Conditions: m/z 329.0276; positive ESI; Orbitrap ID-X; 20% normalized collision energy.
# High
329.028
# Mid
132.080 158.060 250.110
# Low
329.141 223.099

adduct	[M+H]+
formula	C16H13BrN2O
smiles	c1cc(N2N=CC(c3ccc(C)cc3)C2=O)ccc1Br
